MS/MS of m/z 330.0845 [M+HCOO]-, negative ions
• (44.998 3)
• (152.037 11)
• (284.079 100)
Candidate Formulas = C12H19Cl2F2N (+0.1 ppm), C10H15ClF3N3O (+2.5 ppm), C8H12ClN9O (+3.4 ppm), C10H12FN5O4 (-3.6 ppm); 13 CHNOPSFCl formulas within 5 ppm
Formula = C10H12FN5O4
Fragments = 284.079 C10H11FN5O4-, 152.037 C5H3FN5-
Name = Fludarabine
Smiles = Nc1nc(F)nc2c1ncn2C1OC(CO)C(O)C1O
Instrument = Orbitrap ID-X
Collision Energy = NCE 15%
